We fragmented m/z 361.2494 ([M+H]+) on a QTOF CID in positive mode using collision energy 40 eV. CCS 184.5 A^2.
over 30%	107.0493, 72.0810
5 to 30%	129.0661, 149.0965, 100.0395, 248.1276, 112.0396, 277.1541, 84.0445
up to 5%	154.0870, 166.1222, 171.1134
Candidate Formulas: C21H32N2O3 (+2.3 ppm), C19H34F2N2S (+2.9 ppm), C21H35ClF2 (+7.2 ppm), C26H32O (-8.9 ppm), C19H31F3N2O (+9.1 ppm); 21 CHNOPSFCl formulas within 10 ppm
Formula: C21H32N2O3
Diagnostic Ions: 107.0493 = hydroxybenzyl
Groups: amide, lactam, benzene ring
Smiles: CC(CCc1ccc(OC(C)C)cc1)NC(=O)C1CC(=O)N(C(C)C)C1
